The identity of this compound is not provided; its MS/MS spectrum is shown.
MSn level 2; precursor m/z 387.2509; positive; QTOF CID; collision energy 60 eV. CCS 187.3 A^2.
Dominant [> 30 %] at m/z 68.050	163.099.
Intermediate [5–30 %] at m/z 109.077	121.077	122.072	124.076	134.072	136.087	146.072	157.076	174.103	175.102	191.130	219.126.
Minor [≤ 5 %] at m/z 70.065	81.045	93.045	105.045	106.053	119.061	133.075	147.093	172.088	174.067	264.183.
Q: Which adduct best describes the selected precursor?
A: [M+H]+
Q: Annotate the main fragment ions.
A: 191.130 C10H15N4+, 163.099 C8H11N4+, 68.050 C4H6N+
Q: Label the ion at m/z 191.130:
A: C10H15N4+
Q: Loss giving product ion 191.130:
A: C10H16N2O2
Q: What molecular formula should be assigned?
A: C20H30N6O2
Q: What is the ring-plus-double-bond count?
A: 9
Q: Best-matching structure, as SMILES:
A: CCc1onc(C)c1CNC1CCN(c2nc(C(=O)N(C)C)nc(C)c2C)C1
